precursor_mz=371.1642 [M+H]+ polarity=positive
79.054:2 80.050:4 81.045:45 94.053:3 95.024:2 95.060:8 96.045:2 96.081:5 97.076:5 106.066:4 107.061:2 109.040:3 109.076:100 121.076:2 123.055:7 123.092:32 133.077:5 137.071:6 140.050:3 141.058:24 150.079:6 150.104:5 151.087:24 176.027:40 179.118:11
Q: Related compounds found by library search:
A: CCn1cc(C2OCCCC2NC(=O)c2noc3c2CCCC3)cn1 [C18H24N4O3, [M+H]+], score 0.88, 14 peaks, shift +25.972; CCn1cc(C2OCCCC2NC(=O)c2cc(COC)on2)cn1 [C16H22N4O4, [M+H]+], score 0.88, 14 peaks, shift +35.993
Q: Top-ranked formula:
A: C20H23ClN4O
Q: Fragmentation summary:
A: 176.027 C10H7ClN+; 141.058 C10H7N+; 123.092 C7H11N2+; 109.076 C6H9N2+; 81.045 C4H5N2+
Q: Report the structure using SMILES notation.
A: CCn1cc(C2OCCCC2NCc2cc(Cl)cc3cccnc23)cn1
Q: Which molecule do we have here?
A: (2R,3S)-N-[(6-chloroquinolin-8-yl)methyl]-2-(1-ethyl-1H-pyrazol-4-yl)oxan-3-amine
Q: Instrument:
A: Bruker timsTOF Pro 2
Q: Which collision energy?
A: 60 eV
Q: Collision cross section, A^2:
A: 187.5
